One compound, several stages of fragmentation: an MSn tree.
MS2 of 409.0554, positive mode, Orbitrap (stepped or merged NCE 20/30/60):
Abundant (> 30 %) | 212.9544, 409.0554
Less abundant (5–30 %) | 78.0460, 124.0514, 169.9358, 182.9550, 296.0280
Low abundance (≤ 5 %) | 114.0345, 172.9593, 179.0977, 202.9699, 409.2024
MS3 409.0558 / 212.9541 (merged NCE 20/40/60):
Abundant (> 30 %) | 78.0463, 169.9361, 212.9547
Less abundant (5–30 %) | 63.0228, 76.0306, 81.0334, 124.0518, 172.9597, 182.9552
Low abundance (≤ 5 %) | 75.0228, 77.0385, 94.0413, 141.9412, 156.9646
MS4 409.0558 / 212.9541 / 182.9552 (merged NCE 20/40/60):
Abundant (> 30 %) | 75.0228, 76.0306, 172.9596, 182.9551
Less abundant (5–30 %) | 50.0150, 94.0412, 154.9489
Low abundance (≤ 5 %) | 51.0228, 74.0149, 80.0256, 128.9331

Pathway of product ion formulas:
C18H19BrFN2O3+, minus C10H13FN2O gives C8H6BrO2+
1. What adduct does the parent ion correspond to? [M+H]+
2. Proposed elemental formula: C18H18BrFN2O3
3. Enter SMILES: COc1ccc(Br)c(C(=O)N2CCC(COc3ccc(F)cn3)C2)c1
